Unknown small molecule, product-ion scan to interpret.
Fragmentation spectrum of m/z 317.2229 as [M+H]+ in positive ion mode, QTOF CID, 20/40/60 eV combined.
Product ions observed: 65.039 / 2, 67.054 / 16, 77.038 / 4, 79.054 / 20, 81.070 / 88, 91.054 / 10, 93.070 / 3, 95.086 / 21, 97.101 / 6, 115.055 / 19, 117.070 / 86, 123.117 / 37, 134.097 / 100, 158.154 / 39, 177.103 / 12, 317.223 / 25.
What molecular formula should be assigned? C19H28N2O2
Structural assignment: CC(CCO)C1(CNC(=O)NC2Cc3ccccc3C2)CCC1
